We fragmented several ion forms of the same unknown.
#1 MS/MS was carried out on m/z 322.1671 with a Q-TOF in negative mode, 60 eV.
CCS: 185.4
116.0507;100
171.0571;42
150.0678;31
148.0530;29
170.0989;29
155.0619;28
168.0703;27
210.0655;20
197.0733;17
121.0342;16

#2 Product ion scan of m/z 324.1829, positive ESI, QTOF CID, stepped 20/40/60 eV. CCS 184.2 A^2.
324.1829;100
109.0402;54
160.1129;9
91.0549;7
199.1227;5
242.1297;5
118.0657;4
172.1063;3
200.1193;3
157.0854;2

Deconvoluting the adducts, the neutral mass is 323.1744 from 322.1671 as [M-H]-; 323.1756 from 324.1829 as [M+H]+.
FORMULA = C18H21N5O
FRAGMENTS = from the [M-H]- precursor, 170.0989 C12H12N-; 168.0703 C11H8N2-; 155.0619 C10H7N2-; 150.0678 C7H8N3O-; 148.0530 C7H6N3O-
SMILES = CCCc1c(NC(=O)c2ccnn2C)cnn1-c1cccc(C)c1
